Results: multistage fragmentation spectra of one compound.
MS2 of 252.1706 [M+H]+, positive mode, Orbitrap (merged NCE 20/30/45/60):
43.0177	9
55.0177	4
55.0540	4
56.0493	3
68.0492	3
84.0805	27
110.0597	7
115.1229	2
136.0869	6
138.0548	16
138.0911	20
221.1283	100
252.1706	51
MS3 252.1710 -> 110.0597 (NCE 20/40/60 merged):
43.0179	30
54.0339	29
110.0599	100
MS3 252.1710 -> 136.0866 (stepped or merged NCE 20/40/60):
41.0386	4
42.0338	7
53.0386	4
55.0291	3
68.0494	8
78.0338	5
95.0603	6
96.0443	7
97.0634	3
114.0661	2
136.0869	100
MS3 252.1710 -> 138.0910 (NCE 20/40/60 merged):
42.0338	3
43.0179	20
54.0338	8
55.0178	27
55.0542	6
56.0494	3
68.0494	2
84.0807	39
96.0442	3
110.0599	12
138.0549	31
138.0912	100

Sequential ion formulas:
C13H22N3O2+ -(C7H14N2O)-> C6H8NO+
C13H22N3O2+ -(C5H10N2O)-> C8H12NO+
Q: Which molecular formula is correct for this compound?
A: C13H21N3O2
Q: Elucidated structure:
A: CNCC1CCCN1C(=O)CCc1cc(C)on1
